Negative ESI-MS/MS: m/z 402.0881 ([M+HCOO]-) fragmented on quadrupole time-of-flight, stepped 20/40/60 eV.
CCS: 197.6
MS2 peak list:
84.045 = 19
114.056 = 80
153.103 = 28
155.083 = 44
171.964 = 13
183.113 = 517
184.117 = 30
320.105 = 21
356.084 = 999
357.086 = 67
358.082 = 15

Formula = C15H20ClN3O3S
Groups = amide, urea, piperazine, thiophene, aryl chloride
Smiles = O=C(NCc1ccc(Cl)s1)N1CCN(C(=O)C2CCCO2)CC1
